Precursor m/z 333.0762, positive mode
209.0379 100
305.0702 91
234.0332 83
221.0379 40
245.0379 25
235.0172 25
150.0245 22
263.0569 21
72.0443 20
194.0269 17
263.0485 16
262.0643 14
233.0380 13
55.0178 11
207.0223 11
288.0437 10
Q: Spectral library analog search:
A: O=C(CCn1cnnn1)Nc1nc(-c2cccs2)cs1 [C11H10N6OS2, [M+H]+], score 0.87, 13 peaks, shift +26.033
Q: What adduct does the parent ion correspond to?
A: [M+H]+
Q: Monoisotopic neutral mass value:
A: 332.0692
Q: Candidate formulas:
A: C13H12N6O3S (-0.7 ppm), C16H8F4N4 (+1.2 ppm), C8H19Cl2N6O2P (+1.5 ppm), C12H13F5O5 (+1.8 ppm), C15H13ClF4N2 (-4.3 ppm); 47 CHNOPSFCl formulas within 5 ppm
Q: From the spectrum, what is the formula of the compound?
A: C13H12N6O3S
Q: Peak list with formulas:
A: 245.0379 C12H9N2O2S+, 235.0172 C10H7N2O3S+, 221.0379 C10H9N2O2S+, 209.0379 C9H9N2O2S+, 150.0245 C7H6N2S+
Q: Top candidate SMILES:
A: COC(=O)c1ccc2nc(NC(=O)CCn3cnnn3)sc2c1
Q: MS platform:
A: Orbitrap ID-X, MSn scans merged into one pseudo-MS2
Q: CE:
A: merged NCE 15/20/40/60
